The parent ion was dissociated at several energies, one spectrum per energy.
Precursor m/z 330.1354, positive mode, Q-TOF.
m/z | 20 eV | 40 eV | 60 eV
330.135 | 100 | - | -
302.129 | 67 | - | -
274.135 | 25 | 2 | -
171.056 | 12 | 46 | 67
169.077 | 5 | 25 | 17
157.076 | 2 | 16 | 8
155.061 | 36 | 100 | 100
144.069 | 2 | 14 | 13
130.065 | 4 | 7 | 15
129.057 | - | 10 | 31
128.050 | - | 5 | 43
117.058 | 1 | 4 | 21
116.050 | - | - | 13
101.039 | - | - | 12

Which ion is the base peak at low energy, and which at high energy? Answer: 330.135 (C19H16N5O+) and 155.061 (C10H7N2+), respectively.
{"adduct": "[M+H]+", "fragments": "171.056 C10H7N2O+, 155.061 C10H7N2+, 144.069 C9H8N2+, 130.065 C9H8N+, 129.057 C9H7N+, 128.050 C9H6N+", "formula": "C19H15N5O", "smiles": "c1ccc2cnccc2c1NC(=O)c1cn(Cc2ccccc2)nn1", "name": "1-benzyl-N-(isoquinolin-5-yl)-1H-1,2,3-triazole-4-carboxamide"}
